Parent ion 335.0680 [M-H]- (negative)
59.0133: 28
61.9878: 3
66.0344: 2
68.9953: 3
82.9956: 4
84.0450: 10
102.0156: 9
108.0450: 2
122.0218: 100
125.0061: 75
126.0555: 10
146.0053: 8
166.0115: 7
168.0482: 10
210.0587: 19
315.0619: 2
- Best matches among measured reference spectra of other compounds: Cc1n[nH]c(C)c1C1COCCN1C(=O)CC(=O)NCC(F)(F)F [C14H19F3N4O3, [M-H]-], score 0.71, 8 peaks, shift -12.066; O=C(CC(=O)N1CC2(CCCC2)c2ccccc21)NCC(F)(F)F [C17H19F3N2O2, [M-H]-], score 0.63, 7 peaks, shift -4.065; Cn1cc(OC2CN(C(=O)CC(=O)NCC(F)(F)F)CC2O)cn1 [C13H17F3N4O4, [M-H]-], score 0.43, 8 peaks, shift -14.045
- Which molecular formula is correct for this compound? C13H15F3N2O3S
- Assigned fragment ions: 210.0587 C10H12NO2S-; 146.0053 C5H2F2NO2-; 126.0555 C6H8NO2-; 122.0218 C4H3F3N-; 102.0156 C4H2F2N-; 84.0450 C4H6NO-; 82.9956 C4H3S-
- Connectivity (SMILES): O=C(CC(=O)N1CCOC(c2cccs2)C1)NCC(F)(F)F
- Instrument: Orbitrap ID-X
- Collision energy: NCE 30
